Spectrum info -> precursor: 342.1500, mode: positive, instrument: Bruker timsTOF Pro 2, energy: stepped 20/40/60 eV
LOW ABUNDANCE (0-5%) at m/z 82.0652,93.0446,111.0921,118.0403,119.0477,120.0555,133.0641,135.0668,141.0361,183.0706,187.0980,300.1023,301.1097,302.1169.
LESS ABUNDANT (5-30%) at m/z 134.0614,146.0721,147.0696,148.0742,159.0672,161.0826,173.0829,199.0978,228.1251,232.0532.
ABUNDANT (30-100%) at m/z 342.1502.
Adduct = [M+H]+
Fragments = 232.0532 C9H8N6S+; 161.0826 C8H9N4+; 146.0721 C8H8N3+
Formula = C16H19N7S
Rdbe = 11
Smiles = c1nc(Sc2nnc(C3CCNCC3)n2C2CC2)c2cc[nH]c2n1
